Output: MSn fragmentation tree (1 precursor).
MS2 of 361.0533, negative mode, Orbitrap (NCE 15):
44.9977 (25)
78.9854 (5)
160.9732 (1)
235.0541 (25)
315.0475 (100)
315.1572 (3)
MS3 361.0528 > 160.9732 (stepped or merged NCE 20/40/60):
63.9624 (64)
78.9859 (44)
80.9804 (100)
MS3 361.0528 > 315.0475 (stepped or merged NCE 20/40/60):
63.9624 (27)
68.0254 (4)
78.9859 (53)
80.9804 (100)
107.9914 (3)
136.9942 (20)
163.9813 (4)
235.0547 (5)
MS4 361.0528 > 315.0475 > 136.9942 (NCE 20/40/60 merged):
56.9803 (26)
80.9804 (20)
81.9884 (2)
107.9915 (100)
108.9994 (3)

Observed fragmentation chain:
C13H17N2O6S2- -(C8H12N2O4)-> C5H5O2S2-
C13H17N2O6S2- -(CH2O2)-> C12H15N2O4S2- -(C6H12NO3S)-> C6H3NOS-
Adduct	[M+HCOO]-
Formula	C12H16N2O4S2
Smiles	CS(=O)(=O)c1cc(C(=O)NCC(=O)N2CCCC2)cs1
Name	5-methanesulfonyl-N-[2-oxo-2-(pyrrolidin-1-yl)ethyl]thiophene-3-carboxamide
